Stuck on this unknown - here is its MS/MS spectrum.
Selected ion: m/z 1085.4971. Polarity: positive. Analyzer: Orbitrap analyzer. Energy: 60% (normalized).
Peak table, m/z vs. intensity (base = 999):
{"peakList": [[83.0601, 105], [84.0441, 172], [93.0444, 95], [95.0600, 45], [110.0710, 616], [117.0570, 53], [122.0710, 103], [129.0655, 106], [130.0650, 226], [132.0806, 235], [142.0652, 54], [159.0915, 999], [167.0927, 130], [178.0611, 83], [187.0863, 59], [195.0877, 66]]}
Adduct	[M+H]+
Neutral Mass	1084.4913
Precursor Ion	C51H69N14O11S+
Fragments	159.0915 C10H11N2+, 132.0806 C9H10N+, 110.0710 C5H8N3+
Diagnostic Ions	159.0915 = tryptophan immonium, 130.0650 = indolylmethyl (quinolinium), 110.0710 = histidine immonium
Formula	C51H68N14O11S
Rdbe	25
Class	Carboxylic acids and derivatives
Np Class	Amino acids and Peptides; Oligopeptides
Groups	amide, lactam, thioether, benzene ring, indole, imidazole
Smiles	CSCCC(NC(=O)C(Cc1ccccc1)NC(=O)C(Cc1cnc[nH]1)NC(=O)CNC(=O)C(NC(=O)C(C)NC(=O)C(Cc1c[nH]c2ccccc12)NC(=O)C(CCC(N)=O)NC(=O)C1CCC(=O)N1)C(C)C)C(N)=O
Name	litorin
